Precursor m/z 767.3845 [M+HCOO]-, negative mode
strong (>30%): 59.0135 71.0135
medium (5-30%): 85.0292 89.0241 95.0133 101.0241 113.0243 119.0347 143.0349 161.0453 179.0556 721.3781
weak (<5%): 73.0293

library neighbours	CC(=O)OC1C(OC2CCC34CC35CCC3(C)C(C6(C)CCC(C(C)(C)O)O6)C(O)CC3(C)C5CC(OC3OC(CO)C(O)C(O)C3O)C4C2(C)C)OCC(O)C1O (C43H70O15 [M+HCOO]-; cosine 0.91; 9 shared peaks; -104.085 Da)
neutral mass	722.3877
formula	C38H58O13
class	Triterpenoids
smiles	CC(=O)OC1C(O)CC2(C)C(CCC3(C)C2CC=C2C4C5(CCC(COC6OC(CO)C(O)C(O)C6O)(OC5=O)C4(C)O)C(O)CC23C)C1(C)C
instrument	Orbitrap ID-X
collision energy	merged NCE 15/20/60
